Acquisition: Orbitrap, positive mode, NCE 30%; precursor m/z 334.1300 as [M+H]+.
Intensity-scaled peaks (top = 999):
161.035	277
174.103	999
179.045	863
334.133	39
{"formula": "C18H15N5O2", "fragments": "174.103 C10H12N3+, 161.035 C8H5N2O2+", "smiles": "Cc1ccn(-c2cccc(NC(=O)c3cc(-c4ccoc4)n[nH]3)c2)n1"}
